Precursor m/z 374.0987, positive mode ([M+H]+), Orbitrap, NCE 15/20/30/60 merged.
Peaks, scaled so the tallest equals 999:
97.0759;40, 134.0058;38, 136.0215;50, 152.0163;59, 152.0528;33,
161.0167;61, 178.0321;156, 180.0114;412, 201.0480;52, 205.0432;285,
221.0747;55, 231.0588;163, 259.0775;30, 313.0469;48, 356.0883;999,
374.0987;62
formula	C18H19N3O2S2
smiles	O=C(c1nc2ccccc2s1)N1CCN(CC(O)c2cccs2)CC1
